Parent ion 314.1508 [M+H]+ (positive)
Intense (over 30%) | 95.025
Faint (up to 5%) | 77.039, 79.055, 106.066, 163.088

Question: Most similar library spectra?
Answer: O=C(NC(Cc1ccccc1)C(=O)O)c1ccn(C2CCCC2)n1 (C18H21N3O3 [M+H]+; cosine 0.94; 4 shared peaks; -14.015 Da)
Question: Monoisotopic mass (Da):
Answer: 313.1426
Question: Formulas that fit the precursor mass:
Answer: C10H25ClN5O2P (+0.3 ppm), C17H19N3O3 (+2.8 ppm), C14H23ClF3NO (+4.8 ppm), C11H20N7O2P (+6.1 ppm), C11H24ClN3O5 (+9.8 ppm); 34 CHNOPSFCl formulas within 10 ppm
Question: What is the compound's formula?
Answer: C17H19N3O3
Question: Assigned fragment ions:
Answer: 106.066 C7H8N+; 95.025 C4H3N2O+; 79.055 C6H7+
Question: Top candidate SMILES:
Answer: O=C(NC(C(=O)O)c1ccccc1)c1ccn(C2CCCC2)n1
Question: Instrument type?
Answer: Bruker timsTOF Pro 2
Question: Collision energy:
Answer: 60 eV
Question: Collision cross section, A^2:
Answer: 177.3
